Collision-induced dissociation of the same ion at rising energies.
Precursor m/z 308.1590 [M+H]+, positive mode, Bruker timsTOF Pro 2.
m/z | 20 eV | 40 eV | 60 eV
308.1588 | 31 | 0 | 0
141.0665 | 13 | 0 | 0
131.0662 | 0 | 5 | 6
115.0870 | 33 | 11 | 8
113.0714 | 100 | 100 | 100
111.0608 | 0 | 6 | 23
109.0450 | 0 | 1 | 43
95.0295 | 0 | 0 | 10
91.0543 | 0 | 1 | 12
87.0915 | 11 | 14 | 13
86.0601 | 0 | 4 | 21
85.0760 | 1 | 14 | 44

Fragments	141.0665 C6H9N2O2+, 115.0870 C5H11N2O+, 113.0714 C5H9N2O+, 111.0608 C7H8F+, 109.0450 C7H6F+, 87.0915 C4H11N2+, 86.0601 C4H8NO+, 85.0760 C4H9N2+
Formula	C13H20F3N3O2
Smiles	CN1CCN(C(=O)NC(C2CCCC2)C(F)(F)F)CC1=O
